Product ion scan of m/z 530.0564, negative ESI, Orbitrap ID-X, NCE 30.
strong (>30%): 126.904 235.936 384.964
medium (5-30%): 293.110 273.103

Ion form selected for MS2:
[M-H]-
What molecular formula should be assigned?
C21H21F3IN3O2
Which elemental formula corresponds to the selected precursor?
C21H20F3IN3O2-
Which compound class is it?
Benzene and substituted derivatives / Benzoic acids and derivatives
Which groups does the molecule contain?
amide, alcohol, secondary amine, aniline nitrogen, benzene ring, piperidine, aryl fluoride
SMILES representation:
O=C(c1ccc(F)c(F)c1Nc1ccc(I)cc1F)N1CC(O)(C2CCCCN2)C1
Common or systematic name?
Cobimetinib
